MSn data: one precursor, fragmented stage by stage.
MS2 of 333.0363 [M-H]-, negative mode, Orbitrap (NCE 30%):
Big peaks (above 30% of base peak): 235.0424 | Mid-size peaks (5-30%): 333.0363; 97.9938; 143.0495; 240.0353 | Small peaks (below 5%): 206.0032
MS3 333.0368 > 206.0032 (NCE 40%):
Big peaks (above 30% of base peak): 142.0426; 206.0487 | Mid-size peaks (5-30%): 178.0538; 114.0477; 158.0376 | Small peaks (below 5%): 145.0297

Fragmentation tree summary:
C15H13N2O3S2- -(C5H7N2S)-> C10H6O3S-
Formula: C15H14N2O3S2
Smiles: CCOc1ccc(S(=O)(=O)Nc2nccs2)c2ccccc12
